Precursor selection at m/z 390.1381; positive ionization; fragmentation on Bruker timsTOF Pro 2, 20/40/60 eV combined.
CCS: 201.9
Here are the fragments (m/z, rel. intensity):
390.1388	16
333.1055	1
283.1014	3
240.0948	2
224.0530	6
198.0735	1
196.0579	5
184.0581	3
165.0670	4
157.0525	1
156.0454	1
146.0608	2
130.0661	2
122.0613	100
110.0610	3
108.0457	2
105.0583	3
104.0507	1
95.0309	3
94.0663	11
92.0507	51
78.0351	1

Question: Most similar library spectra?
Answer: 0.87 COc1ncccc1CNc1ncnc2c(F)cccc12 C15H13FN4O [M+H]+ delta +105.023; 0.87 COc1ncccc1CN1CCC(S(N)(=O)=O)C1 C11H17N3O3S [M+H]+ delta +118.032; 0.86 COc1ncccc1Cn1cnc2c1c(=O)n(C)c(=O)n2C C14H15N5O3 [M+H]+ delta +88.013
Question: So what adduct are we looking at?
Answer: [M+H]+
Question: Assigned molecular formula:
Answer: C18H17F2N5O3
Question: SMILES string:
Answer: COc1ncccc1CNC(=O)c1nnn(-c2ccc(OC(F)F)cc2)c1C
Question: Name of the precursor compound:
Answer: 1-[4-(difluoromethoxy)phenyl]-N-[(2-methoxypyridin-3-yl)methyl]-5-methyl-1H-1,2,3-triazole-4-carboxamide
